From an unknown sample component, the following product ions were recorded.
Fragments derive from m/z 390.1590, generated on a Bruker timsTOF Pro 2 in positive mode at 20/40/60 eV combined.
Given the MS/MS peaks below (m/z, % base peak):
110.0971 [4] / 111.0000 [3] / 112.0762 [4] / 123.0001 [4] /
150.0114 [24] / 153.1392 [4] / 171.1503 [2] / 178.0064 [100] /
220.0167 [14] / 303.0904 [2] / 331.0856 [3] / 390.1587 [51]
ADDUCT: [M+H]+
FORMULA: C20H24ClN3O3
SMILES: CCCNC(=O)C1CCN(C(=O)c2c(-c3ccccc3Cl)noc2C)CC1
